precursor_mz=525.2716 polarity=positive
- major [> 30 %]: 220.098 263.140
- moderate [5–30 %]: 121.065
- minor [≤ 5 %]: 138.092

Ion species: [2M+H]+. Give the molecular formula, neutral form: C14H18N2O3. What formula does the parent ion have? C28H37N4O6+. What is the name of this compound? N-[2-(2-hydroxyphenyl)ethyl]-1-methyl-5-oxopyrrolidine-3-carboxamide. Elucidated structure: CN1CC(C(=O)NCCc2ccccc2O)CC1=O. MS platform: Bruker timsTOF Pro 2. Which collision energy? 40 eV. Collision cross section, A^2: 213.3.
